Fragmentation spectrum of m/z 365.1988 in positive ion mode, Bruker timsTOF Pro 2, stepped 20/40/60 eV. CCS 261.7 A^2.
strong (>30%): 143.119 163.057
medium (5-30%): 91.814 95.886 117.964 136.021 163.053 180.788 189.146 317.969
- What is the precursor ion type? [M+NH4]+
- State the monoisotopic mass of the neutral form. 347.1645
- Assign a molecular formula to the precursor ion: C18H26FN4O3+
- Interpret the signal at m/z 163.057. C10H8FO+
- Determine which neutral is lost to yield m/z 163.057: C8H18N4O2
- what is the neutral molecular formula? C18H22FN3O3
- Double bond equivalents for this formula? 9
- Structure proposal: CCN1CCCN(C(=O)NC(C)c2cc3cccc(F)c3o2)CC1=O
